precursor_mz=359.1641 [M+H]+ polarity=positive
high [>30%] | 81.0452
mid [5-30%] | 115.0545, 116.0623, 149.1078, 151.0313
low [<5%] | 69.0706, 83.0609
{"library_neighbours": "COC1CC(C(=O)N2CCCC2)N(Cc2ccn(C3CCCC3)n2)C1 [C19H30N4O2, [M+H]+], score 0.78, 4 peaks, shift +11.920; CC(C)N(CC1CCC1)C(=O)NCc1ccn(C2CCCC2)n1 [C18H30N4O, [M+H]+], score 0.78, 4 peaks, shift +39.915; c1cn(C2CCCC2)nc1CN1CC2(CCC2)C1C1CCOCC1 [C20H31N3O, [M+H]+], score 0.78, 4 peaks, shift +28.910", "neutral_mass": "358.1560", "formula": "C19H23ClN4O", "smiles": "c1cn(C2CCCC2)nc1CNC(=O)NC1CCc2c(Cl)cccc21", "instrument": "Bruker timsTOF Pro 2", "collision_energy": "60 eV", "ccs": "189.3"}
